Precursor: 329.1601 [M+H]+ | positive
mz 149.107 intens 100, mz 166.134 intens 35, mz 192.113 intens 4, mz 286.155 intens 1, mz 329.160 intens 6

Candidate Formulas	C14H24ClF3N2O (-0.3 ppm), C13H25FO8 (-1.6 ppm), C17H20N4O3 (-2.2 ppm), C10H25FN6OS2 (+3.9 ppm), C11H25ClN4O5 (+4.5 ppm); 22 CHNOPSFCl formulas within 5 ppm
Formula	C17H20N4O3
Smiles	n1c(CNC(=O)Nc2ccc3c(c2)OCO3)c2c(n1C)CCCC2
Instrument	Orbitrap ID-X
Collision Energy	NCE 20%
